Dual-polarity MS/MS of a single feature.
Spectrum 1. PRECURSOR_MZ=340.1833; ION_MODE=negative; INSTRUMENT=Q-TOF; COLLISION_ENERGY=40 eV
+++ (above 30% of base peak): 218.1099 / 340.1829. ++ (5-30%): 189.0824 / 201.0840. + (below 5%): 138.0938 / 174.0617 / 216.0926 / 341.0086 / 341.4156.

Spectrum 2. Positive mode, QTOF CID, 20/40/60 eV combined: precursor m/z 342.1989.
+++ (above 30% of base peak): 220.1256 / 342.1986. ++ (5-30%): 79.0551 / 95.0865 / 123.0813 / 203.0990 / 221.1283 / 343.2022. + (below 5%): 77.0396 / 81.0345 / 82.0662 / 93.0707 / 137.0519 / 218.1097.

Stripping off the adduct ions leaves 341.1906 from 340.1833 as [M-H]-, 341.1916 from 342.1989 as [M+H]+.
Question: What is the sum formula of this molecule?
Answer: C20H24FN3O
Question: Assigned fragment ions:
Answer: from the [M-H]- precursor, 218.1099 C12H13FN3-; 201.0840 C12H10FN2-; 189.0824 C11H10FN2-; 174.0617 C10H7FN2-; 138.0938 C8H12NO-
Question: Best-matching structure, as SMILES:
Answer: O=C(C1C2CCCCC21)N1CCC(c2nc3c(F)cccc3[nH]2)CC1
